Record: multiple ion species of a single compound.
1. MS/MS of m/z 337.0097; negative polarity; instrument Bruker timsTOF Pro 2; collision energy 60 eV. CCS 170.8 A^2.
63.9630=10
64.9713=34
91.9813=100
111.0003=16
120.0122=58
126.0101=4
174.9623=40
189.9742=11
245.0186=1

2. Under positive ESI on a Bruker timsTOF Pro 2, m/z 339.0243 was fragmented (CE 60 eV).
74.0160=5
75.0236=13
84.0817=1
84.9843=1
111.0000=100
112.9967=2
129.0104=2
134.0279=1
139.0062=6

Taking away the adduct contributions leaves 338.0170 from 337.0097 as [M-H]-; 338.0170 from 339.0243 as [M+H]+.
Which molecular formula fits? C11H15ClN2O4S2. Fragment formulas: from the [M+H]+ precursor, 111.0000 C6H4Cl+, 75.0236 C6H3+, 74.0160 C6H2+. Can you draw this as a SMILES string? O=S(=O)(NCCN1CCCS1(=O)=O)c1cccc(Cl)c1.
